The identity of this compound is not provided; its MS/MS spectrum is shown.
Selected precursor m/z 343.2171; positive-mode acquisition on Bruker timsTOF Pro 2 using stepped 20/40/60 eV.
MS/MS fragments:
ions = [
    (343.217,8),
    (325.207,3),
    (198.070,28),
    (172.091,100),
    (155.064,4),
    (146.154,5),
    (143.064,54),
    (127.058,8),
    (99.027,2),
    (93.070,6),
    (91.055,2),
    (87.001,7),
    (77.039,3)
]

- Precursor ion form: [M+H]+
- Suggest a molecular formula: C16H30N4O2S
- In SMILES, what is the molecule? C(C)(C)(CNC(=O)NCc1nnc(C(C)(C)C)s1)C(O)C(C)C
